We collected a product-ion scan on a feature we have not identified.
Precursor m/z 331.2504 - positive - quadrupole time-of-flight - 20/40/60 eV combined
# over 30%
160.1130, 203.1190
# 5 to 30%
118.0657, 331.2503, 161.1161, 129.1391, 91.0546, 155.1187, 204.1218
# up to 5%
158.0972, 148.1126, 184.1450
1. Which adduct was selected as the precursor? [M+H]+
2. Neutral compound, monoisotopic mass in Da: 330.2420
3. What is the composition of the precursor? C19H31N4O+
4. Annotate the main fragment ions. 203.1190 C12H15N2O+, 160.1130 C11H14N+, 118.0657 C8H8N+
5. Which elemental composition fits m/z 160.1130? C11H14N+
6. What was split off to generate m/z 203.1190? C7H16N2
7. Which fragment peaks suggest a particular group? 91.0546 = benzyl/tropylium
8. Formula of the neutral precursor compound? C19H30N4O
9. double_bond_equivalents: 7
10. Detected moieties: tertiary amine, aniline nitrogen, urea, benzene ring, piperidine, pyrrolidine
11. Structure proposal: CN(C)C1CCCN(C(=O)NCc2ccccc2N2CCCC2)C1
12. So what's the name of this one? 3-(dimethylamino)-N-{[2-(pyrrolidin-1-yl)phenyl]methyl}piperidine-1-carboxamide
